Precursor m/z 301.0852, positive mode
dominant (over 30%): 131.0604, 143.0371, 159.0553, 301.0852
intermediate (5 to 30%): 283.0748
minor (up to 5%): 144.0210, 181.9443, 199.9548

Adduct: [M+H]+
Candidate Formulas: C15H13ClN4O (+0.4 ppm), C11H18ClFO6 (+1.1 ppm), C7H17ClN6O3S (+2.6 ppm), C12H14ClFN4O2 (-3.4 ppm), C9H14F2N2O7 (+3.4 ppm); 27 CHNOPSFCl formulas within 5 ppm
Formula: C15H13ClN4O
Precursor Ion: C15H14ClN4O+
Rdbe: 11
Smiles: O=C(Cc1c[nH]c2ncccc12)NCc1cc(Cl)ccn1
Instrument: Orbitrap ID-X
Collision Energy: NCE 20
